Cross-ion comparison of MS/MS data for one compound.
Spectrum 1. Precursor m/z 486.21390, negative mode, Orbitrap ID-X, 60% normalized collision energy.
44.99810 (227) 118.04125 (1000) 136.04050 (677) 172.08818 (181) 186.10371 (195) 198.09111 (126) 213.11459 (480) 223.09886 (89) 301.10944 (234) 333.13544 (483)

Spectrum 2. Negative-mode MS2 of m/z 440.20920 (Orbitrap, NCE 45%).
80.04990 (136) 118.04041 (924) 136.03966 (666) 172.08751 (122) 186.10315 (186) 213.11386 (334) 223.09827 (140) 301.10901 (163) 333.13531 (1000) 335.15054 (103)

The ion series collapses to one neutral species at 441.2157 from 486.21390 as [M+HCOO]-; 441.2165 from 440.20920 as [M-H]-.
Suggest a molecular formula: C26H27N5O2. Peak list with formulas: from the [M-H]- precursor, 333.13531 C19H17N4O2-; 213.11386 C12H13N4-; 186.10315 C11H12N3-; 136.03966 C7H6NO2-; 118.04041 C6H4N3-. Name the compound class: Piperidines. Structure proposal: COc1ccccc1C(=O)N1CCCC2(C1)Nc1cccnc1N=C2NCc1ccccc1.
